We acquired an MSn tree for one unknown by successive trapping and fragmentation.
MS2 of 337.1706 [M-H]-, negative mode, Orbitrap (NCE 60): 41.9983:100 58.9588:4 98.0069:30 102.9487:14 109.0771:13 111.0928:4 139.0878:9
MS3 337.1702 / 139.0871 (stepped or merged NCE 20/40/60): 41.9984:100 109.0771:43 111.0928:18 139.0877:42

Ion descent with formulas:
C16H25N4O2S-, minus C9H14N2OS gives C7H11N2O-
1. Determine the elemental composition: C16H26N4O2S
2. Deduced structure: CC(C)(C)NC(=O)N1CCC(CNC(=O)Nc2cccs2)CC1
